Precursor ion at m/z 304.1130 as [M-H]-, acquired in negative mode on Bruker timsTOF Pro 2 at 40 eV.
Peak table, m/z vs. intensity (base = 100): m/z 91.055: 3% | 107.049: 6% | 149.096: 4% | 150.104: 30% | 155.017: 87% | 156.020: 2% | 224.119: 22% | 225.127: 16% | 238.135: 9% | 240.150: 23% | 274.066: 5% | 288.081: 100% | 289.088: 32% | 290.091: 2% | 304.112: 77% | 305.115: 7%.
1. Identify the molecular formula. C15H19N3O2S
2. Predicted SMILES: Cc1cccc(S(=O)(=O)Nc2cnc(C(C)(C)C)nc2)c1
